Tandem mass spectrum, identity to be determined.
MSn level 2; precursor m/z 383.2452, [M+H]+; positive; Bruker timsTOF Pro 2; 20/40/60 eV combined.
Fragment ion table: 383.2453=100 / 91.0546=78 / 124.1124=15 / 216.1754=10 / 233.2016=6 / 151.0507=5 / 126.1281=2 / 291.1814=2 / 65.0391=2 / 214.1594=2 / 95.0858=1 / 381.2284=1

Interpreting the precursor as [M+H]+ gives M = 383.2452 - 1.0073, i.e. 382.2379 Da.
Formula: C22H30N4O2, +2.7 ppm, RDBE 10 (one of 42 candidates at 10 ppm).
Interpreting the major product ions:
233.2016 C15H25N2+, loss of C7H6N2O2
216.1754 C15H22N+, loss of C7H9N3O2
151.0507 C7H7N2O2+, loss of C15H24N2
124.1124 C8H14N+, loss of C14H17N3O2
91.0546 C7H7+, loss of C15H24N4O2; benzyl/tropylium
Compound: C1CN(Cc2ccccc2)CCC1(CC)CNC(=O)c1c(C)c(C)n[nH]c1=O; Formula: C22H30N4O2
